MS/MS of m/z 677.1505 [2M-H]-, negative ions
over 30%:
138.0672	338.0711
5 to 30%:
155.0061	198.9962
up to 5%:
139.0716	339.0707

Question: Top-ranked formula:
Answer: C15H15ClFN3O3
Question: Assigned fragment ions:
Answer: 338.0711 C15H14ClFN3O3-; 138.0672 C6H8N3O-
Question: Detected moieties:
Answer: carboxylic acid, amide, benzene ring, pyrazole, aryl fluoride, aryl chloride
Question: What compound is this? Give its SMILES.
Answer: Cc1cc(C(=O)NC(CC(=O)O)c2ccc(Cl)c(F)c2)n(C)n1
Question: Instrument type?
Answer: Bruker timsTOF Pro 2
Question: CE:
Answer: 60 eV
Question: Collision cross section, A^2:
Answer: 245.2
